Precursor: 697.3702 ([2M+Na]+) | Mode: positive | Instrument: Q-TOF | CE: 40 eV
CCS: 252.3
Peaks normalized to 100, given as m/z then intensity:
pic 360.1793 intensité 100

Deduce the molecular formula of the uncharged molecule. C19H23N5O
Q: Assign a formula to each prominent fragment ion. 360.1793 C19H23N5NaO+
